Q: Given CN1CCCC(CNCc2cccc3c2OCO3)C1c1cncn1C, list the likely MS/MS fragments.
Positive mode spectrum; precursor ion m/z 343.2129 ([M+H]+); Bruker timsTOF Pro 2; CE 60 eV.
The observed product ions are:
mz,intensity
83.0610,16
95.0608,28
98.0972,60
109.0767,17
110.0972,19
121.0764,19
135.0452,100
149.1086,35
CCS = 177.5
